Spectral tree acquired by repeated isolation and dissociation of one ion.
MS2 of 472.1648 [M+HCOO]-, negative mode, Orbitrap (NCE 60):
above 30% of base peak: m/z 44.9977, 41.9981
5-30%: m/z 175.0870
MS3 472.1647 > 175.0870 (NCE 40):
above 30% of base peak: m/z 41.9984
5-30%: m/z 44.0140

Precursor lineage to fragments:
C24H27ClN3O5- -(C14H16ClNO4)-> C10H11N2O-
FORMULA	C23H26ClN3O3
SMILES	O=C1NCCN(C(=O)NCC2(c3cccc(Cl)c3)CCOCC2)C1c1ccccc1
